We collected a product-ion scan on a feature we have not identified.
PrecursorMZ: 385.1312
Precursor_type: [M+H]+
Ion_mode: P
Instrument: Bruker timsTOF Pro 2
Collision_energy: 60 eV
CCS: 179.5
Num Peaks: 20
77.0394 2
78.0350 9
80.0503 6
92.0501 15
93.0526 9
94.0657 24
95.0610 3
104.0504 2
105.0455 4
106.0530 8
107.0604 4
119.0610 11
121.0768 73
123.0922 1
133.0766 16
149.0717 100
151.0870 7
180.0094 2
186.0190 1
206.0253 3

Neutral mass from [M+H]+: 385.1312 - 1.0073 = 384.1239 Da.
Tolerance 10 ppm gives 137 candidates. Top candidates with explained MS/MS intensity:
C20H21N2O4P +0.1 ppm, 100%
C21H21ClN2O3 -0.4 ppm, 100%
C17H19F3N4OS +2.0 ppm, 100%
Product-ion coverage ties C17H19F3N4OS with C20H21N2O4P; formula assigned as C17H19F3N4OS (+2.0 ppm, RDBE 9).
Reading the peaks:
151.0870 C8H11N2O+, loss of C9H9F3N2S
149.0717 C8H9N2O+, loss of C9H11F3N2S
133.0766 C8H9N2+, loss of C9H11F3N2OS
107.0604 C6H7N2+, loss of C11H13F3N2OS
106.0530 C6H6N2+, loss of C11H14F3N2OS
Rough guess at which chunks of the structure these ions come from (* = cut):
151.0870 *C(=O)c1cnccc1N(C)C
149.0717 *C(=O)c1cnccc1N(C)C
Match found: C17H19F3N4OS / CN(C)c1ccncc1C(=O)N1CCCC(c2nc(C(F)(F)F)cs2)C1
